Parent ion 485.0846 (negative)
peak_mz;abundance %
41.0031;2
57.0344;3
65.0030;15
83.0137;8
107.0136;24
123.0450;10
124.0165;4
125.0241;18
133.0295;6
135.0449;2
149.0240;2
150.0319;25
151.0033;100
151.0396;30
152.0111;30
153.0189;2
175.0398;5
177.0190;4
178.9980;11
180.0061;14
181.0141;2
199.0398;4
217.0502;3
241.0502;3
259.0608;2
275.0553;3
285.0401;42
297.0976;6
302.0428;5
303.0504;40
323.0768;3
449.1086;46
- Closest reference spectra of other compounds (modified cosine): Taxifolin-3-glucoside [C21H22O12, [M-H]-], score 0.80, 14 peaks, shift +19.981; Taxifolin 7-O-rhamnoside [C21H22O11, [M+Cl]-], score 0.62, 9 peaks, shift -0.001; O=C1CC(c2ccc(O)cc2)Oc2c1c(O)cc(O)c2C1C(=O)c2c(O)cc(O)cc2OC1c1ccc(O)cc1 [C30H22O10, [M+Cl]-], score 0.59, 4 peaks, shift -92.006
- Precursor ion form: [M+Cl]-
- Based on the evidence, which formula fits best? C21H22O11
- Structural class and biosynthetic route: Shikimates and Phenylpropanoids > Flavonoids
- Deduced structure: CC1OC(OC2C(=O)c3c(O)cc(O)cc3OC2c2ccc(O)c(O)c2)C(O)C(O)C1O
- Organisms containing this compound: Smilax glabra, Vitis vinifera and 20 more
- Instrument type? Orbitrap ID-X, MSn scans merged into one pseudo-MS2
- Which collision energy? NCE 15/20/40/60 merged
